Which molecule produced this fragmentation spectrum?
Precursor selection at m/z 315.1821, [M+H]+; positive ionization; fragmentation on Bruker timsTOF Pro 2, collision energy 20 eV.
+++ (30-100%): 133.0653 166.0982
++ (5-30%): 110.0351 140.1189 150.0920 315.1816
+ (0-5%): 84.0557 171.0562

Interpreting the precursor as [M+H]+ gives M = 315.1821 - 1.0073, i.e. 314.1748 Da.
28 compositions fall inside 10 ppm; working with C17H22N4O2 (+1.7 ppm; RDBE 9).
Sub-formulas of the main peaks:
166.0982 C8H12N3O+, loss of C9H11NO
150.0920 C9H12NO+, loss of C8H11N3O
140.1189 C7H14N3+, loss of C10H9NO2
133.0653 C9H9O+, loss of C8H14N4O
110.0351 C4H4N3O+, loss of C13H19NO
Structural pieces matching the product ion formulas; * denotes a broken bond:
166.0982 *C(=O)Nc1ccnn1CCCC
150.0920 *NC1c2ccccc2CC1O
140.1189 *Nc1ccnn1CCCC
133.0653 *C1c2ccccc2CC1O
It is 3-(1-butyl-1H-pyrazol-5-yl)-1-(2-hydroxy-2,3-dihydro-1H-inden-1-yl)urea, C17H22N4O2; SMILES string C1(NC(=O)Nc2ccnn2CCCC)c2ccccc2CC1O.
